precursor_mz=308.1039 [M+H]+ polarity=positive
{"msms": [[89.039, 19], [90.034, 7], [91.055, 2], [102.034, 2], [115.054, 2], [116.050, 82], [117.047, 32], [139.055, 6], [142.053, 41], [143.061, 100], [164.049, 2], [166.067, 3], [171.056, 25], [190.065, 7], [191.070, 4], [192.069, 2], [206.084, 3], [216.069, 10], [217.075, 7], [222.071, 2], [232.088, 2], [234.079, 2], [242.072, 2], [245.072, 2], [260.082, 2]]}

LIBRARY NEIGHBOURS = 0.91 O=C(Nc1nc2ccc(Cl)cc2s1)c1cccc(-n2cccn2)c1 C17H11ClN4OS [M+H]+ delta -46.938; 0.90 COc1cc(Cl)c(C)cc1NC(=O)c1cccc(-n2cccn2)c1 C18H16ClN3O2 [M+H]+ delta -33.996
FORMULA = C17H13N3O3
PRECURSOR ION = C17H14N3O3+
RDBE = 13
SMILES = c1ccnn1-c1cccc(C(=O)Nc2cccc(C(=O)O)c2)c1
INSTRUMENT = Bruker timsTOF Pro 2
COLLISION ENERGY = 60 eV
CCS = 164.7
